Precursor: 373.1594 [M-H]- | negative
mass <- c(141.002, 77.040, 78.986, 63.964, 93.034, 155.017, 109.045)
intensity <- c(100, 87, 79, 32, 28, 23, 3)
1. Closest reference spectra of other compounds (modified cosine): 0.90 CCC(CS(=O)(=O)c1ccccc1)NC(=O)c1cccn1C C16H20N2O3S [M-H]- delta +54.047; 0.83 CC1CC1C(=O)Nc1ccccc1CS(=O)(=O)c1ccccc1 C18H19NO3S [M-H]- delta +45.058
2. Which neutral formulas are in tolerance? C20H26N2O3S (+0.7 ppm), C12H22N8O6 (+1.2 ppm), C13H32ClN4O2PS (-1.4 ppm), C17H30ClF3OS (+2.3 ppm), C16H26N2O8 (-6.0 ppm); 88 CHNOPSFCl formulas within 10 ppm
3. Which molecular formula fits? C20H26N2O3S
4. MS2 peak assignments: 141.002 C6H5O2S-, 78.986 CH3O2S-, 77.040 C6H5-
5. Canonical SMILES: CCC(CS(=O)(=O)c1ccccc1)NC(=O)c1cccn1C1CCCC1
6. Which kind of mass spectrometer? Bruker timsTOF Pro 2
7. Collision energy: 60 eV
8. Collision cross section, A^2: 186.6
